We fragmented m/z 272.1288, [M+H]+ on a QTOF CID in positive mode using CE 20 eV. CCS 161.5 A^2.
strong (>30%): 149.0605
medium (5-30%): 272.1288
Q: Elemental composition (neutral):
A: C16H17NO3
Q: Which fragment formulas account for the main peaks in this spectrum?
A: 149.0605 C9H9O2+
Q: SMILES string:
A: COc1ccc(NC(=O)c2cccc(C)c2OC)cc1
